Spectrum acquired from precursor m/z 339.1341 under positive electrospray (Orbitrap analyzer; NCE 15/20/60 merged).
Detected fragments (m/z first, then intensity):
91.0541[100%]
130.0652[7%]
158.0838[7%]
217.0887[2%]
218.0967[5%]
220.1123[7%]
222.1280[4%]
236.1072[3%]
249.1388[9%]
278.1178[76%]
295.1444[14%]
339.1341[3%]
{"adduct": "[M+H]+", "formula": "C19H18N2O4", "smiles": "O=C(NC(Cc1c[nH]c2ccccc12)C(=O)O)OCc1ccccc1"}
